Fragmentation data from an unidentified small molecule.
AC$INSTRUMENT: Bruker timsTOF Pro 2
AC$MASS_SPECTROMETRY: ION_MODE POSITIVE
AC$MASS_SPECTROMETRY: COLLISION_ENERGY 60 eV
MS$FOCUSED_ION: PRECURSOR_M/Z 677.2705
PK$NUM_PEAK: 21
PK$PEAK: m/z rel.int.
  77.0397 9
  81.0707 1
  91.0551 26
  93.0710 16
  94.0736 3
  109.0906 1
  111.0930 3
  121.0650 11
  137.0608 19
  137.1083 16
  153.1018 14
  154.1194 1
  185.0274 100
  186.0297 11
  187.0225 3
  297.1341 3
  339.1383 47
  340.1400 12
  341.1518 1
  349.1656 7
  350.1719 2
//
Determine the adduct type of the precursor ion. [2M+H]+
What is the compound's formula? C16H22N2O4S
Compound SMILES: COc1ccc(C)cc1S(=O)(=O)N1CCC2(CC1)CNC(=O)C2
Give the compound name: 8-(2-methoxy-5-methylbenzenesulfonyl)-2,8-diazaspiro[4.5]decan-3-one
